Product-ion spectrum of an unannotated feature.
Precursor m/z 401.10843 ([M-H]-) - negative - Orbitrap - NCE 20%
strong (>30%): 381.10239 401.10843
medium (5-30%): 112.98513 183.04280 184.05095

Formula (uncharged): C19H19FN4O3S
Structure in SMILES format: CNS(=O)(=O)c1cccc(C(C)NC(=O)c2cn[nH]c2-c2ccccc2F)c1
